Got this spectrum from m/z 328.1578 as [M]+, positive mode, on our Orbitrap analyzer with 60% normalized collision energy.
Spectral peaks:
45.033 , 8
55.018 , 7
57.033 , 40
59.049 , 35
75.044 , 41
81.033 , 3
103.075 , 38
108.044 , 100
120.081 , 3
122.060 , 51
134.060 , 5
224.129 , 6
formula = C16H26NO4S+
fragments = 122.060 C7H8NO+, 108.044 C6H6NO+, 103.075 C5H11O2+, 75.044 C3H7O2+, 57.033 C3H5O+
class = Phenol ethers
groups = amide, alcohol, benzene ring
name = Suplatast
smiles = CCOCC(O)COc1ccc(NC(=O)CC[S+](C)C)cc1
